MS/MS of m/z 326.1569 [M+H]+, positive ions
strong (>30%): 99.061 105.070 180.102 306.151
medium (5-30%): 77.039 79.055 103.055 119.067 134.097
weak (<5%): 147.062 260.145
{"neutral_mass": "325.1489", "candidate_formulas": "C14H22F3NO4 (-1.4 ppm), C17H21F2NO3 (+2.1 ppm), C14H25F2NO3S (-8.3 ppm); 32 CHNOPSFCl formulas within 10 ppm", "formula": "C17H21F2NO3", "fragments": "306.151 C17H21FNO3+; 180.102 C10H14NO2+; 134.097 C9H12N+; 119.067 C6H9F2+; 105.070 C8H9+; 103.055 C8H7+; 99.061 C6H8F+", "groups": "carboxylic acid; amide; benzene ring", "smiles": "O=C(O)CN(CCc1ccccc1)C(=O)C1CCC(F)(F)CC1", "instrument": "Bruker timsTOF Pro 2", "collision_energy": "stepped 20/40/60 eV", "ccs": "171.4"}
